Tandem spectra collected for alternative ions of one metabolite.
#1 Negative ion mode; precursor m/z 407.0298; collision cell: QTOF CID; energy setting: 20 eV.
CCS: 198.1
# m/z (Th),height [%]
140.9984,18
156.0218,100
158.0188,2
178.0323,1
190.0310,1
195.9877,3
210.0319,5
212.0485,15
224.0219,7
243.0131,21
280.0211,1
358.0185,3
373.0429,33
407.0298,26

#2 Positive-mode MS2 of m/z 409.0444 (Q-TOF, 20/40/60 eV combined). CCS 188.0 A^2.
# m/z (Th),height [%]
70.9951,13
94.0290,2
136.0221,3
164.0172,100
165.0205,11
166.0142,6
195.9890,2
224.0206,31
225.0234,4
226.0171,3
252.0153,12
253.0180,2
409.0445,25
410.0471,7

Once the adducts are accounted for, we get 408.0371 from 407.0298 as [M-H]-, 408.0371 from 409.0444 as [M+H]+.
Question: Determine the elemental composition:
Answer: C18H17ClN2O3S2
Question: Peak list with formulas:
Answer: from the [M-H]- precursor, 224.0219 C10H10NOS2-, 212.0485 C10H11ClNO2-, 210.0319 C10H9ClNO2-, 156.0218 C7H7ClNO-
Question: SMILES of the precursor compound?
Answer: COc1ccc(NC(=O)C(C)SCc2csc(-c3ccco3)n2)cc1Cl
